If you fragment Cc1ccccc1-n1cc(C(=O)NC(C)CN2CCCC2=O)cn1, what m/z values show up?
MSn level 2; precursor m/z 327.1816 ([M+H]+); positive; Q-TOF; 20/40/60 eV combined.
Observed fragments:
+++, 30-100%: 185.0722 [C11H9N2O+] | ++, 5-30%: 91.0553 [C7H7+], 125.1084 [C7H13N2+], 130.0663, 142.0554 [C9H6N2+], 327.1830 [C18H23N4O2+] | +, 0-5%: 103.0554, 118.0663, 157.0770 [C10H9N2+], 159.0578, 159.0929 [C10H11N2+], 169.0979 [C8H13N2O2+]
